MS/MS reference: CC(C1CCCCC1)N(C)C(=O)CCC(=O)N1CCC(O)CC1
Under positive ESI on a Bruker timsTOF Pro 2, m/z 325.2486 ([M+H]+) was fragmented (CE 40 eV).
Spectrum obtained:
large, above 30% of base peak: 114.055 [C5H8NO2+] 184.098 [C9H14NO3+]. medium, 5-30%: 69.070 [C5H9+] 84.081 [C5H10N+] 86.060 [C4H8NO+] 111.117 [C8H15+] 156.102 [C8H14NO2+] 224.165 [C13H22NO2+]. small, below 5%: 100.039 [C4H6NO2+] 128.071 [C6H10NO2+] 166.087 [C9H12NO2+].
